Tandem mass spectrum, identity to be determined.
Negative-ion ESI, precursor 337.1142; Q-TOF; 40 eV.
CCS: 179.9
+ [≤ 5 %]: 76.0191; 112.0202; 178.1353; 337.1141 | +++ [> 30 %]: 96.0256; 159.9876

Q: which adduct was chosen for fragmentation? [M-H]-
What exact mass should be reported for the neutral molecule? 338.1213
Deduce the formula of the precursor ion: C15H18FN4O2S-
Fragment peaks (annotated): 159.9876 C5H3FNO2S-, 96.0256 C5H3FN-
Can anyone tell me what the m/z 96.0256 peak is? C5H3FN-
Which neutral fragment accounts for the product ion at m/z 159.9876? C10H15N3
Elemental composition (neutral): C15H19FN4O2S
Degree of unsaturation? 8
Present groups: sulfonamide; pyridine; pyrazole; aryl fluoride
In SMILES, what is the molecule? c1c(NS(=O)(=O)c2cncc(F)c2)n[nH]c1C1CCCCCC1
